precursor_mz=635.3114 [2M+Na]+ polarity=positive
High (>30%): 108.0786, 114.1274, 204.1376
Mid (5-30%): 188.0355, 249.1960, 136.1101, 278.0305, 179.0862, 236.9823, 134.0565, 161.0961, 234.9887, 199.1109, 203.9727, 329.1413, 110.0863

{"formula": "C13H26N2O4S", "fragments": "188.0355 C5H11NNaO3S+; 136.1101 C7H15NNa+; 114.1274 C7H16N+; 108.0786 C5H11NNa+", "smiles": "CCC(C)C(NS(=O)(=O)N(C)C1CCCCC1)C(=O)O", "instrument": "Bruker timsTOF Pro 2", "collision_energy": "60 eV", "ccs": "248.3"}
